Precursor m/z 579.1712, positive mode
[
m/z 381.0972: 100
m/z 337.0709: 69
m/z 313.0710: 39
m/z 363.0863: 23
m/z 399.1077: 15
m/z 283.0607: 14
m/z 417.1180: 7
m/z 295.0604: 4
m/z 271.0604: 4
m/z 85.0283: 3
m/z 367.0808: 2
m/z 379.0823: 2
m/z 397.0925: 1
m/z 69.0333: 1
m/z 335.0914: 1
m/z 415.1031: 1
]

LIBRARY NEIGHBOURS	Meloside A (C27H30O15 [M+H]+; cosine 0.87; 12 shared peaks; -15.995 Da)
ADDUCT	[M+H]+
FORMULA	C27H30O14
FRAGMENTS	381.0972 C21H17O7+, 337.0709 C19H13O6+, 313.0710 C17H13O6+
CLASS	Flavonoids / Flavonoid glycosides
GROUPS	phenol, alcohol, glycoside, benzene ring
SMILES	C1(Oc2cc(O)c3c(=O)cc(-c4ccc(O)cc4)oc3c2C2OC(CO)C(O)C(O)C2O)OC(C)C(O)C(O)C1O
INSTRUMENT	Orbitrap ID-X
COLLISION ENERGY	30% (normalized)
